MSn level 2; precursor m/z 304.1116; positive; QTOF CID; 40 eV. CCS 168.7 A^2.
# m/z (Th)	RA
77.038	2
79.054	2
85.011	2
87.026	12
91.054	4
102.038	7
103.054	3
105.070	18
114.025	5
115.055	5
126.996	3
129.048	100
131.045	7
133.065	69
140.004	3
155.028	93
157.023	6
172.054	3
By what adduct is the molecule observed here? [M+H]+. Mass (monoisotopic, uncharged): 303.1041. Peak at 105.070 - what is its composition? C8H9+. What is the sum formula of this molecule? C15H17N3O2S. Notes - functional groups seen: alcohol; urea; benzene ring; thiazole. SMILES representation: CCc1cnc(NC(=O)NC2c3ccccc3CC2O)s1.
